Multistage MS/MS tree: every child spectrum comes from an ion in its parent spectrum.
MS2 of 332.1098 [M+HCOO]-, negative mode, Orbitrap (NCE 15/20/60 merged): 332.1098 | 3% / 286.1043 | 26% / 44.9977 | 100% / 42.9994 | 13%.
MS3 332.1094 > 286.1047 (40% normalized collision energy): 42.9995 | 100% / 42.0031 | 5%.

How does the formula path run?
C19H15BNO4- -(CH2O2)-> C18H13BNO2-
Which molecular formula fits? C18H14BNO2
Structure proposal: OB(O)c1ccc(-n2c3ccccc3c3ccccc32)cc1
